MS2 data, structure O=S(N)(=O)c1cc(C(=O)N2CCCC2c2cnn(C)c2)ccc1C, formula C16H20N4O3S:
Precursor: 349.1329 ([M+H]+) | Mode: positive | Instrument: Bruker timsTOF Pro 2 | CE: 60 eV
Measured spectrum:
89.0388 (100)
105.0336 (33)
117.0339 (64)
133.0767 (40)
134.9904 (52)
151.9932 (80)
180.9960 (32)
212.1069 (25)
CCS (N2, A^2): 173.9
